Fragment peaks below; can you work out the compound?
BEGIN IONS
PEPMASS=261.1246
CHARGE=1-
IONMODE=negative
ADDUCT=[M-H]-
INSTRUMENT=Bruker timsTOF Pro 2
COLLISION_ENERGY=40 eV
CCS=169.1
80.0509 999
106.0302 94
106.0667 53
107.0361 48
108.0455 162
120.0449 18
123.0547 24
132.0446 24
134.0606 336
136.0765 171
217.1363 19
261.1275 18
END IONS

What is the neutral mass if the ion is [M-H]-? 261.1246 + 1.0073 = 262.1319 Da.
Exam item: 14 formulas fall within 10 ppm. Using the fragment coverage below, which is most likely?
C14H18N2O3 +0.5 ppm, 99%
C7H18N8OS -2.1 ppm, 98%
C8H19N6O2P +4.4 ppm, 99%
C7H15FN8O2 +6.4 ppm, 99%
Result: C14H18N2O3 (+0.5 ppm, RDBE 7). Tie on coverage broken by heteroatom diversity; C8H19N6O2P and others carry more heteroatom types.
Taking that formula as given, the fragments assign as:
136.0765 C8H10NO-, loss of C6H7NO2
134.0606 C8H8NO-, loss of C6H9NO2
108.0455 C6H6NO-, loss of C8H11NO2
106.0302 C6H4NO-, loss of C8H13NO2
80.0509 C5H6N-, loss of C9H11NO3
Cleavage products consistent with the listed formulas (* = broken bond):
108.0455 *C(=O)c1cccn1C
106.0302 *C(=O)c1cccn1C
80.0509 *c1cccn1C
The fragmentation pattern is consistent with Cn1cccc1C(=O)N1CCC2(CC1)CC2C(=O)O, formula C14H18N2O3.
